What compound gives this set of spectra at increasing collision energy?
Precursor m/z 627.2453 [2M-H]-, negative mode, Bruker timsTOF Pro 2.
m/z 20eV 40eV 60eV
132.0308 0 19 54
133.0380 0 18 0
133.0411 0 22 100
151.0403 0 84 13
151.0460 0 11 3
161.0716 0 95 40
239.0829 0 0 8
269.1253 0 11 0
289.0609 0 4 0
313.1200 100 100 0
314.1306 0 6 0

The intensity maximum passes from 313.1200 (C17H17N2O4-) at low energy to 133.0411 (C7H5N2O-) at high energy.
{"fragments": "313.1200 C17H17N2O4-; 161.0716 C9H9N2O-; 151.0403 C8H7O3-; 133.0411 C7H5N2O-", "formula": "C17H18N2O4", "name": "6-[(5-cyano-2-ethoxyphenyl)carbamoyl]cyclohex-3-ene-1-carboxylic acid", "smiles": "CCOc1ccc(C#N)cc1NC(=O)C1CC=CCC1C(=O)O"}
